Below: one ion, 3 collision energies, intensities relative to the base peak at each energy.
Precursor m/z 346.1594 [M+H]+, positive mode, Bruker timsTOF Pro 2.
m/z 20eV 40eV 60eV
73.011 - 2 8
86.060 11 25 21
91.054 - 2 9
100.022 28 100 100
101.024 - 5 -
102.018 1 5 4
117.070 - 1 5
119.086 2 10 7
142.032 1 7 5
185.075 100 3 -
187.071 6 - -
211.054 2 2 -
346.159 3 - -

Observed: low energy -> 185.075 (C8H13N2OS+) base peak; high energy -> 100.022 (C4H6NS+) base peak.
Q: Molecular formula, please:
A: C18H23N3O2S
Q: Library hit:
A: N-[(2-ethylphenyl)methyl]-3-(4-methyl-1,3-thiazol-2-yl)morpholine-4-carboxamide
Q: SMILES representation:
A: CCc1ccccc1CNC(=O)N1CCOCC1c1nc(C)cs1
